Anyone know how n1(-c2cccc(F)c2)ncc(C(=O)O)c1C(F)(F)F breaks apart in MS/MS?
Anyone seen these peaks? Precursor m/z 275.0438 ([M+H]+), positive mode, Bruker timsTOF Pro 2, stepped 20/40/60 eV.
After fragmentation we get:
74.0243 3
75.0232 4
92.0490 2
95.0297 12
107.0299 3
111.0445 2
117.0261 5
123.0556 3
141.0113 4
143.0061 2
164.0329 3
182.0362 3
182.0404 2
184.0369 4
191.0411 12
211.0502 3
214.0288 4
235.0323 5
275.0447 100
CCS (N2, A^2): 151.3
